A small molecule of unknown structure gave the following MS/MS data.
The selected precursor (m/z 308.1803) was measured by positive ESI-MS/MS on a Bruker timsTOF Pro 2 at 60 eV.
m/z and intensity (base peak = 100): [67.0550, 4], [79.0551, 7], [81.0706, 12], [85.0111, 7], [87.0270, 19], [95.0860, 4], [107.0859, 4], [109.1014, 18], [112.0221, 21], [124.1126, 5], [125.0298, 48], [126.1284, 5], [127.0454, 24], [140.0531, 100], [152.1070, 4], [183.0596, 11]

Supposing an [M+H]+ ion, M works out to 308.1803 - 1.0073 = 307.1730 Da.
Exam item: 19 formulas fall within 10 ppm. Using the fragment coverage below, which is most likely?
C13H26FN3O2S +0.2 ppm, 96%
C14H30NO2PS -1.5 ppm, 100%
C16H25N3OS +3.9 ppm, 100%
C9H22FN9S +8.9 ppm, 96%
Parsimony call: C16H25N3OS (+3.9 ppm, RDBE 6) beats C14H30NO2PS, which covers the fragments equally but needs more heteroatom kinds.
Peak-by-peak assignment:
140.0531 C7H10NS+, loss of C9H16N2O
127.0454 C6H9NS+, loss of C10H17N2O
125.0298 C6H7NS+, loss of C10H19N2O
112.0221 C5H6NS+, loss of C11H20N2O
109.1014 C8H13+, loss of C8H13N3OS
It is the C16H25N3OS compound drawn as CCc1cnc(CCNC(=O)N2CCC3CCCCC32)s1.
